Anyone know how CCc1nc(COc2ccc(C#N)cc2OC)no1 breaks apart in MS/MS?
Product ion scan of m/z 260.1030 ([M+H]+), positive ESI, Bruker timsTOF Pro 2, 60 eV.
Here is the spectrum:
>30%: 77.0388 [C6H5+], 89.0251, 90.0344 [C6H4N+], 117.0209 [C7H3NO+], 117.0466, 146.0234 [C8H4NO2+], 161.0350. 5-30%: 78.0324, 88.0191 [C6H2N+], 92.0375 [C5H4N2+], 102.0335 [C7H4N+], 105.0452, 106.0289 [C6H4NO+], 129.0468, 132.0300, 161.0386.
Collision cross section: 160.9
